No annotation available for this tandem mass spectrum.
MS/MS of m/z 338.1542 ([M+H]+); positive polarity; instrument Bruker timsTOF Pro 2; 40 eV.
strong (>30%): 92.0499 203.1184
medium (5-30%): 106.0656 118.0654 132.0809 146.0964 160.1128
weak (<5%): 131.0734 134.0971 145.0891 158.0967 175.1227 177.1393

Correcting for [M+H]+, the parent compound comes out at 338.1542 - 1.0073 = 337.1469 Da.
47 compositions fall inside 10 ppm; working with C16H23N3O3S (+2.7 ppm; RDBE 7).
Observed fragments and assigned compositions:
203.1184 C12H15N2O+, loss of C4H9NO2S
160.1128 C11H14N+, loss of C5H10N2O3S
146.0964 C10H12N+, loss of C6H12N2O3S
118.0654 C8H8N+, loss of C8H16N2O3S
92.0499 C6H6N+, loss of C10H18N2O3S
Fragment-to-structure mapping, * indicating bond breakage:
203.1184 *C(=O)N1CCC(Cc2cccnc2)CC1
160.1128 *CCC(CC*)Cc1cccnc1
92.0499 *Cc1cccnc1
Structure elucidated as O=C(NC1CCS(=O)(=O)C1)N1CCC(Cc2cccnc2)CC1; its formula is C16H23N3O3S.
